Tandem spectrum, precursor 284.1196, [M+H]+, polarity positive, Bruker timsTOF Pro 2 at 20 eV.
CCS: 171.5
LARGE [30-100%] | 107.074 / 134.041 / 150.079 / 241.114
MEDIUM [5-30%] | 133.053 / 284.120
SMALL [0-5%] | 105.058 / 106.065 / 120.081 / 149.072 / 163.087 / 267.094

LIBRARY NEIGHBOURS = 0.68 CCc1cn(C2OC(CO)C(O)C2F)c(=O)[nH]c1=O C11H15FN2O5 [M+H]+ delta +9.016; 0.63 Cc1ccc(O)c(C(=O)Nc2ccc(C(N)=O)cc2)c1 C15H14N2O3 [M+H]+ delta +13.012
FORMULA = C16H14FN3O
FRAGMENTS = 267.094 C16H12FN2O+; 241.114 C15H14FN2+; 150.079 C8H10N2O+; 149.072 C8H9N2O+; 134.041 C8H5FN+; 133.053 C8H7NO+; 106.065 C7H8N+
SMILES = Cc1c(NCc2cc(C#N)ccc2F)cccc1C(N)=O
NAME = 3-{[(5-cyano-2-fluorophenyl)methyl]amino}-2-methylbenzamide
